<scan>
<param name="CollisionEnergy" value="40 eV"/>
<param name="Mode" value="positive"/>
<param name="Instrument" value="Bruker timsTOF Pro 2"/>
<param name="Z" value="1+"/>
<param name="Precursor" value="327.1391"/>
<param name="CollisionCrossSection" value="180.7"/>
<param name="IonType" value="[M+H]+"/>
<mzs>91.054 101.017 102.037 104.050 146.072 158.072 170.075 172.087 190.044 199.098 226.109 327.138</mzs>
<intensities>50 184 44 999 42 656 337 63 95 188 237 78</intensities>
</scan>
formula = C16H18N6S
smiles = CC(C)c1nsc(N2CCn3c(nnc3-c3ccccc3)C2)n1
